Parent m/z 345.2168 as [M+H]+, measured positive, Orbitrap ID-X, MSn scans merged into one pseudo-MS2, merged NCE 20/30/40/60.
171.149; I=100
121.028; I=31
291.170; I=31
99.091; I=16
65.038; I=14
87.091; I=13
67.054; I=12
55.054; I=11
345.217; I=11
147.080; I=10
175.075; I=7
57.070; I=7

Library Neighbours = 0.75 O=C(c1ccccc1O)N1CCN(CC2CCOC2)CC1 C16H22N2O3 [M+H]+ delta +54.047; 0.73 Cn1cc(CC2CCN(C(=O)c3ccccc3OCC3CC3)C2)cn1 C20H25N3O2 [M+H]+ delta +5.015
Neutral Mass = 344.2100
Formula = C20H28N2O3
Groups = amide; tertiary amine; benzene ring; piperazine
Smiles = C1CC(N2CCN(C(=O)c3ccccc3OCC3CC3)CC2)CCO1
Name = 1-[2-(cyclopropylmethoxy)benzoyl]-4-(oxan-4-yl)piperazine
